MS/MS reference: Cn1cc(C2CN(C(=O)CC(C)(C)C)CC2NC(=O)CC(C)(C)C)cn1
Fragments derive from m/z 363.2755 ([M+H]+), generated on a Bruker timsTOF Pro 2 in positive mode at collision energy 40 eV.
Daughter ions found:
Major (> 30 %)	150.103, 167.130
Moderate (5–30 %)	99.081, 133.076, 138.103, 265.203
Minor (≤ 5 %)	68.050, 71.086, 95.061, 121.076
